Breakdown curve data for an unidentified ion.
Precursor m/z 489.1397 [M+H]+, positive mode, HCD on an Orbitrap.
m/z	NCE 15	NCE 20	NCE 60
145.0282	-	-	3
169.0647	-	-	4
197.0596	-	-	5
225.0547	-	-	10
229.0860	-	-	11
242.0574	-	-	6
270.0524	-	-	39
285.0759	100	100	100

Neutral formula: C24H24O11
What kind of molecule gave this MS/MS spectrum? Isoflavonoids / Isoflavonoid O-glycosides
Elucidated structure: COc1cc2c(=O)c(-c3ccc(O)cc3)coc2cc1OC1OC(COC(C)=O)C(O)C(O)C1O
Exam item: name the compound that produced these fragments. 6''-O-ACETYLGLYCITIN
